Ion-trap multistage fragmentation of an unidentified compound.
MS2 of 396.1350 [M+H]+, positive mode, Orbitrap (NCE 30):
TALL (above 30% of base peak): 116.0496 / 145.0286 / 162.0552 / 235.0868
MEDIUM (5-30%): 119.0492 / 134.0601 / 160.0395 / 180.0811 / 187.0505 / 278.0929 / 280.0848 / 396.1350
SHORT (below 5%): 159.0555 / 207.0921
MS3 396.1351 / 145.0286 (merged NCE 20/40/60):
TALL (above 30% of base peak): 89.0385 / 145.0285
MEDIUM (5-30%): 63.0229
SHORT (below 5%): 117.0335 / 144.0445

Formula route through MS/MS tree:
C24H18N3O3+, minus C15H13N3O gives C9H5O2+
{"formula": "C24H17N3O3", "smiles": "C(Oc1ccc(C=NNC(=O)c2cc3ccccc3o2)cc1)c1ccccc1C#N"}
